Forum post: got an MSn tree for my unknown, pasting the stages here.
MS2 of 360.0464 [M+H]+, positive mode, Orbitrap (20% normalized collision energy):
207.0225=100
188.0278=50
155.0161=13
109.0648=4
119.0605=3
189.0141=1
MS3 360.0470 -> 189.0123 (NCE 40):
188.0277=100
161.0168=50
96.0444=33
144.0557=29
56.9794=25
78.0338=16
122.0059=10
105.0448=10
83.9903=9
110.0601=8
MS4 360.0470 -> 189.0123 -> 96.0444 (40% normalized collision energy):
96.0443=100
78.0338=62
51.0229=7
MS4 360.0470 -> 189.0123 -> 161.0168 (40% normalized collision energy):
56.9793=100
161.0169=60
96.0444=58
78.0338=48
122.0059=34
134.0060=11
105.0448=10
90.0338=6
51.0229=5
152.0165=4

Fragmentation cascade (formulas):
C16H14N3O3S2+ -(C7H9NO2S)-> C9H5N2OS+ -(CO)-> C8H5N2S+
Give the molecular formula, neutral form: C16H13N3O3S2. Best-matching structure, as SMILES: Cc1ccc(S(=O)(=O)NC(=O)c2csc(-c3ccccn3)n2)cc1.
